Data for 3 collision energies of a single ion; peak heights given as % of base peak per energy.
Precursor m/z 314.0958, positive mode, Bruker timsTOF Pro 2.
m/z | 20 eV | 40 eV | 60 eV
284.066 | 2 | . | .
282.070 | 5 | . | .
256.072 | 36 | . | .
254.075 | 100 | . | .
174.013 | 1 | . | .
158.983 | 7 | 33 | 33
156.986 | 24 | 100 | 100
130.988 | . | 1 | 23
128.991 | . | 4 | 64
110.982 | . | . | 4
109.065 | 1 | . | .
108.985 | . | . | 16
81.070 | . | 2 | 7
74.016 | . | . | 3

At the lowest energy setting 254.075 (C13H14ClFNO+) is the base peak; at the highest, 156.986 (C7H3ClFO+) is.
{"adduct": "[M+H]+", "fragments": "254.075 C13H14ClFNO+; 156.986 C7H3ClFO+; 128.991 C6H3ClF+", "formula": "C15H17ClFNO3", "smiles": "O=C(OC)C1(NC(=O)c2c(F)cccc2Cl)CCCCC1"}
